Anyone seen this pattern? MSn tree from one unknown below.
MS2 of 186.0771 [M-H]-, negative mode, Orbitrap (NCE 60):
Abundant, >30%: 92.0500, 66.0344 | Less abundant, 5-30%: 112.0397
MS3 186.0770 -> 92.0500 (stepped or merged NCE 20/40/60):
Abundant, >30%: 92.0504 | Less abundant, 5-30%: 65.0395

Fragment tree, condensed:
C8H12NO4- -(C2H6O4)-> C6H6N-
Question: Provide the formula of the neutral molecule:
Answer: C8H13NO4
Question: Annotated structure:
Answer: COC1CC(C(=O)O)N(C(C)=O)C1
Question: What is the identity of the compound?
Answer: (2R,4S)-1-acetyl-4-methoxypyrrolidine-2-carboxylic acid
